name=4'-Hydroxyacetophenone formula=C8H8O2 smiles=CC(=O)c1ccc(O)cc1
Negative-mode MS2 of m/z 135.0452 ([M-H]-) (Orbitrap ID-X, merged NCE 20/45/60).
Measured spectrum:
pico 91.0185 intens. 2 [C6H3O-]; pico 92.0263 intens. 29 [C6H4O-]; pico 93.0341 intens. 24 [C6H5O-]; pico 95.0134 intens. 5; pico 108.0212 intens. 9; pico 120.0213 intens. 4 [C7H4O2-]; pico 135.0446 intens. 100 [C8H7O2-]
